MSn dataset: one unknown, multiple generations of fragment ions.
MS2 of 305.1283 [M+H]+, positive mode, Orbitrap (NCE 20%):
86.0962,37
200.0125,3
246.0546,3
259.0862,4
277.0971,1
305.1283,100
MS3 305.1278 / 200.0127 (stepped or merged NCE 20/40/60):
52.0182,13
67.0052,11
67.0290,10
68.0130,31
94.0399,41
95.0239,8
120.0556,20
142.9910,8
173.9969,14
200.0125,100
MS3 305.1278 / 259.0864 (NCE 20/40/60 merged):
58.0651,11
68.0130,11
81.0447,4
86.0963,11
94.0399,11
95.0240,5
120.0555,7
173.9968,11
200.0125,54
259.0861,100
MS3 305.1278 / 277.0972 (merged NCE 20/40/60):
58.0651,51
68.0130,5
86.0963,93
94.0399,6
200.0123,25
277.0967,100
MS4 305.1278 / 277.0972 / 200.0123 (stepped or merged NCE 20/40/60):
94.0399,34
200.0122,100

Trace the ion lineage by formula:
C11H21N4O4S+, minus C5H15NO gives C6H6N3O3S+
C11H21N4O4S+, minus C2H6O gives C9H15N4O3S+
C11H21N4O4S+, minus C2H4 gives C9H17N4O4S+, minus C3H11NO gives C6H6N3O3S+
What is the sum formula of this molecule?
C11H20N4O4S
In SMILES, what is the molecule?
CCOC(=O)c1cn[nH]c1S(=O)(=O)NCCN(C)CC
